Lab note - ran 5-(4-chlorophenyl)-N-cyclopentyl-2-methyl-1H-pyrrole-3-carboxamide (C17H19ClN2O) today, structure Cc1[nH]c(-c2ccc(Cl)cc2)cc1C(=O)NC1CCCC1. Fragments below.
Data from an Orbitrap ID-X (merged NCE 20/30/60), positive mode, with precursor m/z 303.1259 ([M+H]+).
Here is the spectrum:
[41.039,28[C3H5+] 69.070,164[C5H9+] 156.081,57[C11H10N+] 157.089,406[C11H11N+] 163.031,27 177.034,108 192.057,999[C11H11ClN+] 218.037,133[C12H9ClNO+] 257.074,36 303.126,527[C17H20ClN2O+]]
